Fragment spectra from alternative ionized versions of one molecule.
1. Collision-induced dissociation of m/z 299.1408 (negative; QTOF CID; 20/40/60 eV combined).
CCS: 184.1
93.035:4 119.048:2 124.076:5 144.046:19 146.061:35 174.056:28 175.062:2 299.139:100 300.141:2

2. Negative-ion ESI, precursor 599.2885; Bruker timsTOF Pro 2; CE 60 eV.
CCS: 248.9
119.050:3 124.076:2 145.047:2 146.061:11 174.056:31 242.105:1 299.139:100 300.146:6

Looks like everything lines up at 300.1481 from 299.1408 as [M-H]-; 300.1479 from 599.2885 as [2M-H]- neutral.
{"formula": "C17H20N2O3", "fragments": "from the [2M-H]- precursor, 299.139 C17H19N2O3-; 174.056 C10H8NO2-; 146.061 C9H8NO-", "smiles": "CC(NC(=O)CC1C=CCC1)c1ccc2c(c1)NC(=O)CO2"}
